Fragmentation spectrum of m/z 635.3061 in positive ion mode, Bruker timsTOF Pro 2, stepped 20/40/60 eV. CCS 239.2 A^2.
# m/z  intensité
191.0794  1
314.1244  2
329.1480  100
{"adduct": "[2M+Na]+", "formula": "C16H22N2O4", "smiles": "COc1cc(C)ccc1OCCC(=O)N1CCC(C(N)=O)C1"}
